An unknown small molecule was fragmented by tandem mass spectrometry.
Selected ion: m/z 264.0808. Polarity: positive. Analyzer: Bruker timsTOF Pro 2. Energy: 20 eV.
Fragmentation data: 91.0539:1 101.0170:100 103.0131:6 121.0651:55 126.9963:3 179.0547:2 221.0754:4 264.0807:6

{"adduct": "[M+H]+", "formula": "C12H13N3O2S", "smiles": "COc1cccc(CNC(=O)Nc2nccs2)c1"}
